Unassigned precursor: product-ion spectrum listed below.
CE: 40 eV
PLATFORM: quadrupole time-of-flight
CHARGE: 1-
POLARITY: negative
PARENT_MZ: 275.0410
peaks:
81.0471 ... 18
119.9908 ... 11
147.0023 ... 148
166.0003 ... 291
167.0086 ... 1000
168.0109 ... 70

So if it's [M-H]-, the molecule itself is 275.0410 + 1.0073 = 276.0483 Da.
Of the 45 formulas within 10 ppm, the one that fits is C12H9FN4OS (+0.6 ppm, RDBE 10).
Reading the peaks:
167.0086 C7H4FN2S-, loss of C5H4N2O
166.0003 C7H3FN2S-, loss of C5H5N2O
147.0023 C7H3N2S-, loss of C5H5FN2O
Explained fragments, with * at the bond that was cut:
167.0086 *Nc1nc2ccc(F)cc2s1
166.0003 *Nc1nc2ccc(F)cc2s1
147.0023 *Nc1nc2ccc(*)cc2s1
ID: Cn1cc(C(=O)Nc2nc3ccc(F)cc3s2)cn1  FORMULA: C12H9FN4OS
